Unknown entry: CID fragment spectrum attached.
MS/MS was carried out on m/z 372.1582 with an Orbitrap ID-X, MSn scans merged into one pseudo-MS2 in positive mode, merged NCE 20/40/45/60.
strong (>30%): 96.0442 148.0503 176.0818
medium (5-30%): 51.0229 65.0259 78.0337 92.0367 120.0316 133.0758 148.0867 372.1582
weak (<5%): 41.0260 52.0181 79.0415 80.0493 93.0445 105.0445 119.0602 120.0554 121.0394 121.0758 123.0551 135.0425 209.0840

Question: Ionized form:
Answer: [M+H]+
Question: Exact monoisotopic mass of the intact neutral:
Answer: 371.1513
Question: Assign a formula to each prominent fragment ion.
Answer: 176.0818 C9H10N3O+; 148.0867 C8H10N3+; 148.0503 C7H6N3O+; 78.0337 C5H4N+; 51.0229 C4H3+
Question: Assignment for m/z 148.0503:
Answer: C7H6N3O+
Question: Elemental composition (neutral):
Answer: C19H22ClN5O
Question: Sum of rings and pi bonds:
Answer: 11
Question: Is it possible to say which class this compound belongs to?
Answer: Organoheterocyclic compounds > Diazinanes > Piperazines
Question: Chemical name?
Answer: trazodone
Question: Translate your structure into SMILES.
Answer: O=c1n(CCCN2CCN(c3cccc(Cl)c3)CC2)nc2ccccn12
